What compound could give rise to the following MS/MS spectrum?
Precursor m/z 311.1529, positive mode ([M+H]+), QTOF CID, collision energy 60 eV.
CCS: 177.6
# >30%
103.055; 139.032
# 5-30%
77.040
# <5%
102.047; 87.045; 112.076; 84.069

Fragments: 139.032 C8H8Cl+; 103.055 C8H7+; 102.047 C8H6+; 77.040 C6H5+
Formula: C16H23ClN2O2
Smiles: c1cc(C(C)N2CCN(CCCC(=O)O)CC2)ccc1Cl
